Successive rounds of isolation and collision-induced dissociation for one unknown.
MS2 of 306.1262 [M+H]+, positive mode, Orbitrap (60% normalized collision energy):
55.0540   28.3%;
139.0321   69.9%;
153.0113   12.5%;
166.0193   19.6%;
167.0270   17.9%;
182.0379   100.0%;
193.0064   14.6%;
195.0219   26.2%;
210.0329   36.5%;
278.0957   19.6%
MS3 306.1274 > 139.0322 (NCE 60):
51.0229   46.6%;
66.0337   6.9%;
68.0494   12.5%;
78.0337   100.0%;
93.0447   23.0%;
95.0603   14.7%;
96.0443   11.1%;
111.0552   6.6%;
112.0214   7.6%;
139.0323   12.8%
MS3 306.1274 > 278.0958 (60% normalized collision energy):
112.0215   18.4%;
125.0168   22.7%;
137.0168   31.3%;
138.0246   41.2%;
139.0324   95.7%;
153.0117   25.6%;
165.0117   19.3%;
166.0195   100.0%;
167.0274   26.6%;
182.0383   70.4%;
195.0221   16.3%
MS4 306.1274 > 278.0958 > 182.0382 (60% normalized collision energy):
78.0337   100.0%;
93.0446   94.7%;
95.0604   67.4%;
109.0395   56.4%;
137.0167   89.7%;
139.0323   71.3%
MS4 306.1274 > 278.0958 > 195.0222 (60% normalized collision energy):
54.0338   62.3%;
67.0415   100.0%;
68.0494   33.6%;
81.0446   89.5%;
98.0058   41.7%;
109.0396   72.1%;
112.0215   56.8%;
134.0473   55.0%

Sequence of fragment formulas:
C15H20N3O2S+ -(C9H13NO2)-> C6H7N2S+
C15H20N3O2S+ -(C2H4)-> C13H16N3O2S+ -(C6H8O)-> C7H8N3OS+
C15H20N3O2S+ -(C2H4)-> C13H16N3O2S+ -(C5H9N)-> C8H7N2O2S+
formula: C15H19N3O2S
smiles: CCC1(CNC(=O)c2cnc3c(c2)NC(=O)CS3)CCC1
